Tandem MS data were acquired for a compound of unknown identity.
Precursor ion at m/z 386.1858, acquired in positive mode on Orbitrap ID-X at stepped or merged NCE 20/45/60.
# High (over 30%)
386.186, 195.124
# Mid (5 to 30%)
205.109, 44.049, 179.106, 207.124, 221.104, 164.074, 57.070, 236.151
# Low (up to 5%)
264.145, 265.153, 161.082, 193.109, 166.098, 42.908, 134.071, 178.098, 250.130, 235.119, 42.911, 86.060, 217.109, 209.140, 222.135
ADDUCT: [M+H]+
FORMULA: C16H27N5O4S
SMILES: CCCCS(=O)(=O)N(C)CC(=O)NCc1nccc(N2CCOCC2)n1
